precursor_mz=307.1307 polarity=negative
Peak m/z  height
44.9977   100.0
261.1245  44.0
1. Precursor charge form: [M+HCOO]-
2. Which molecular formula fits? C14H18N2O3
3. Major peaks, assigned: 261.1245 C14H17N2O3-
4. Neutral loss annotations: CH2O2 (formic acid from the adduct) to 261.1245
5. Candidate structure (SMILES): COc1cccc(CNC(=O)C2CCC(=O)NC2)c1
6. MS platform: Orbitrap ID-X
7. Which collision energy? NCE 15
